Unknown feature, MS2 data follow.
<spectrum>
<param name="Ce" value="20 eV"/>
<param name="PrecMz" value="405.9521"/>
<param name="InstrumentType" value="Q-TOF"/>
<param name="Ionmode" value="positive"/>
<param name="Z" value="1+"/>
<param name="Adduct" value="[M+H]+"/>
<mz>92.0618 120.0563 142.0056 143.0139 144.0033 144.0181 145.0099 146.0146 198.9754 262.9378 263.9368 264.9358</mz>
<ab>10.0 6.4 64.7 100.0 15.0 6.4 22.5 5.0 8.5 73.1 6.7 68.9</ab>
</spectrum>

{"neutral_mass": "404.9437", "precursor_ion": "C14H14BrClNO4S+", "formula": "C14H13BrClNO4S", "rdbe": "8", "groups": "phenol; methoxy; aniline nitrogen; sulfonamide; benzene ring; aryl chloride; aryl bromide", "smiles": "COc1cc(C)c(Br)cc1S(=O)(=O)Nc1cc(Cl)ccc1O"}
